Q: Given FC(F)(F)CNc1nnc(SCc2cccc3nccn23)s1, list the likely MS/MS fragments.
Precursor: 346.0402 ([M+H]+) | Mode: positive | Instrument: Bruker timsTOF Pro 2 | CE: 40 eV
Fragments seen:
mz RelativeIntensity assignment
119.0608 35 C7H7N2+
131.0608 142 C8H7N2+
132.0686 999
157.0641 20
162.0249 33
163.0329 963 C8H7N2S+
184.0155 41 C4H5F3N3S+
313.0612 23
CCS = 172.6
